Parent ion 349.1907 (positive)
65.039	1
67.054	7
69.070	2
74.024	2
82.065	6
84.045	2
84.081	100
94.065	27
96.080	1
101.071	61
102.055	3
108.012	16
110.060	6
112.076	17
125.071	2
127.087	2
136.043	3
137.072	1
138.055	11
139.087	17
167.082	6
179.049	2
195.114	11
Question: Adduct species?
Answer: [M+H]+
Question: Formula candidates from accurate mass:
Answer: C14H28N4O4S (+0.9 ppm), C17H25ClN6 (+1.4 ppm), C20H29O3P (-5.8 ppm); 40 CHNOPSFCl formulas within 10 ppm
Question: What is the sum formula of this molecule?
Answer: C14H28N4O4S
Question: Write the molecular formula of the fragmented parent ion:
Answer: C14H29N4O4S+
Question: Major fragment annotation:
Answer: 195.114 C10H15N2O2+; 139.087 C7H11N2O+; 138.055 C7H8NO2+; 112.076 C6H10NO+; 108.012 C2H6NO2S+; 101.071 C4H9N2O+; 94.065 C6H8N+; 84.081 C5H10N+
Question: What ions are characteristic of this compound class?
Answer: 84.081 = tetrahydropyridinium (piperidine type)
Question: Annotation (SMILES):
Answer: CC(C)N(CCCNC(=O)C1CCCN(C(N)=O)C1)S(C)(=O)=O
Question: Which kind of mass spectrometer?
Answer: Bruker timsTOF Pro 2
Question: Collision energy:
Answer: 60 eV
Question: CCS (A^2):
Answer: 178.8
